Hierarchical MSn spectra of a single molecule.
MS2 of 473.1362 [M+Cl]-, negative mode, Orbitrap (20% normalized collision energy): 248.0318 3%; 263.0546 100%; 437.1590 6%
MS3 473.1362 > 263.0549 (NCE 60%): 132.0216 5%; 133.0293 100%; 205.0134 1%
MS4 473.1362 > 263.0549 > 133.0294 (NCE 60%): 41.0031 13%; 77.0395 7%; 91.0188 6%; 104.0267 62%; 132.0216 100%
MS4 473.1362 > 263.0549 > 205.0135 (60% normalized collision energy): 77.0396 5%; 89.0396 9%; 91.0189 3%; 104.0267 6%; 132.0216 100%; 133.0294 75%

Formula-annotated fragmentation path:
C25H26ClO7- -(C12H15ClO)-> C13H11O6- -(C5H6O4)-> C8H5O2-
C25H26ClO7- -(C12H15ClO)-> C13H11O6- -(C3H6O)-> C10H5O5-
{"formula": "C25H26O7", "smiles": "O1C(=O)C(OC)=C(c2ccc(O)cc2)C1(Cc1ccc(O)c(CC=C(C)C)c1)C(=O)OC", "name": "2-O-methylbutyrolactone I", "main_family": "Trichocomaceae"}
